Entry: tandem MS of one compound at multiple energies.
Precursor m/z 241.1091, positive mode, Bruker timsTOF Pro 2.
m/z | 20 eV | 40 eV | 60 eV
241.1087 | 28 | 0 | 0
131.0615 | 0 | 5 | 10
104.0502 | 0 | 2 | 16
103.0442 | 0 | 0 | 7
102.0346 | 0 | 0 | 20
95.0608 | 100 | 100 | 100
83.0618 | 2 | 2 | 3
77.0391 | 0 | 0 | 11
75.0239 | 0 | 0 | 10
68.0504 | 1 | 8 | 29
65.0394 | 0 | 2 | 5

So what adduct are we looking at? [M+H]+
Base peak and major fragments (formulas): 131.0615 C8H7N2+; 104.0502 C7H6N+; 102.0346 C7H4N+; 95.0608 C5H7N2+; 77.0391 C6H5+
Proposed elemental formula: C13H12N4O
Structure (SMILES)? Cc1cnn(CC(=O)Nc2ccc(C#N)cc2)c1
